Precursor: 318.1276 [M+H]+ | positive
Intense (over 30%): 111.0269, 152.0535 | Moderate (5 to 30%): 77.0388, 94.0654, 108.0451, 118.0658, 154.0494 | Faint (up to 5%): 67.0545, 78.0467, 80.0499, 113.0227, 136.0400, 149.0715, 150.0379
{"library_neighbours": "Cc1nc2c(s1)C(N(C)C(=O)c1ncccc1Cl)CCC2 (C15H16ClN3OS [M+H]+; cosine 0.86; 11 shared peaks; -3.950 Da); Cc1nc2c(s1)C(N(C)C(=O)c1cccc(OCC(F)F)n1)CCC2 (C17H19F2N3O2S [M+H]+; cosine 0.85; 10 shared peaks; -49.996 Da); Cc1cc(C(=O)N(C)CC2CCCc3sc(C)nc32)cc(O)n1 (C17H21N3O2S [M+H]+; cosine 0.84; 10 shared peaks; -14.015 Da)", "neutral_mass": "317.1198", "formula": "C16H19N3O2S", "fragments": "152.0535 C8H10NS+; 149.0715 C8H9N2O+; 136.0400 C7H6NO2+; 111.0269 C6H7S+; 108.0451 C6H6NO+; 94.0654 C6H8N+; 77.0388 C6H5+", "smiles": "Oc1cc(C)cc(C(=O)N(C)C2CCCc3nc(C)sc32)n1", "name": "6-hydroxy-N,4-dimethyl-N-(2-methyl-4,5,6,7-tetrahydro-1,3-benzothiazol-7-yl)pyridine-2-carboxamide", "instrument": "Bruker timsTOF Pro 2", "collision_energy": "40 eV", "ccs": "178.5"}
